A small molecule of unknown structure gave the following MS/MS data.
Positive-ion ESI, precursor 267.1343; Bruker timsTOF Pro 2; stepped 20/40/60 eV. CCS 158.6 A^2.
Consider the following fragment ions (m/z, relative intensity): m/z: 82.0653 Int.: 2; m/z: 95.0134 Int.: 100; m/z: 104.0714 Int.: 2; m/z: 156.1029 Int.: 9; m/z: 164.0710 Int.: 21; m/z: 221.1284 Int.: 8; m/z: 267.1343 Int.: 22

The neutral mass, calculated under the [M+H]+ assumption, is 267.1343 - 1.0073 = 266.1270 Da.
Formula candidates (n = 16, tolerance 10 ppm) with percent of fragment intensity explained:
C13H18N2O4 +1.4 ppm, 100%
C8H19ClN6O2 +4.6 ppm, 30%
C7H19N6O3P +5.3 ppm, 30%
C11H23FN2S2 -6.2 ppm, 22%
Selected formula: C13H18N2O4 (error +1.4 ppm, RDBE 6).
Identify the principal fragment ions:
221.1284 C12H17N2O2+, loss of formic acid (or H2O + CO) (CH2O2)
164.0710 C9H10NO2+, loss of C4H9NO2
156.1029 C8H14NO2+, loss of C5H5NO2
95.0134 C5H3O2+, loss of C8H16N2O2
Matched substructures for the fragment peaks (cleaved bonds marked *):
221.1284 *CN(CC)C1CC(NC(=O)c2ccoc2)C1
164.0710 *C1CC(NC(=O)c2ccoc2)C1
156.1029 *C1CC(N(CC)CC(=O)O)C1
95.0134 *C(=O)c1ccoc1
In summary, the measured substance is CCN(CC(=O)O)C1CC(NC(=O)c2ccoc2)C1, of composition C13H18N2O4.
